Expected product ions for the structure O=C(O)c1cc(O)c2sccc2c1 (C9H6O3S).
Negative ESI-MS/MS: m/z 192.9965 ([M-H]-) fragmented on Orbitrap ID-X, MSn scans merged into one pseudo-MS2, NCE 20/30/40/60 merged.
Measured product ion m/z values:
192.996; 11 <C9H5O3S-> / 149.006; 100 <C8H5OS-> / 121.012; 14 <C7H5S-> / 120.004; 15 <C7H4S-> / 89.039; 4 / 80.980; 8
